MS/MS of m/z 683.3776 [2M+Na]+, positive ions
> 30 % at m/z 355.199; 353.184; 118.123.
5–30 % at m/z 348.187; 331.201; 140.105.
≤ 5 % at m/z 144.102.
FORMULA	C19H26N2O3
RDBE	8
NAME	3-(2-hydroxypropyl)-1-[(6-methoxynaphthalen-2-yl)methyl]-3-(propan-2-yl)urea
SMILES	COc1ccc2cc(CNC(=O)N(CC(C)O)C(C)C)ccc2c1
INSTRUMENT	Bruker timsTOF Pro 2
COLLISION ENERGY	40 eV
CCS	252.6
